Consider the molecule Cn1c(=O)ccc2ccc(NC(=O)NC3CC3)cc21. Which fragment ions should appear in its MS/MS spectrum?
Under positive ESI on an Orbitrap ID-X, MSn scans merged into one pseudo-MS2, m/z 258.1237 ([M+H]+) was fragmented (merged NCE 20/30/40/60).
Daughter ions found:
128.049: 4 "C9H6N+"; 129.045: 3 "C8H5N2+"; 130.053: 12 "C8H6N2+"; 130.065: 4 "C9H8N+"; 131.073: 4 "C9H9N+"; 132.044: 3; 132.068: 3 "C8H8N2+"; 145.076: 4 "C9H9N2+"; 155.060: 4 "C10H7N2+"; 158.047: 16 "C9H6N2O+"; 160.063: 6 "C9H8N2O+"; 173.071: 6 "C10H9N2O+"; 175.087: 9 "C10H11N2O+"; 186.042: 10 "C10H6N2O2+"; 201.066: 100 "C11H9N2O2+"; 258.124: 31 "C14H16N3O2+"
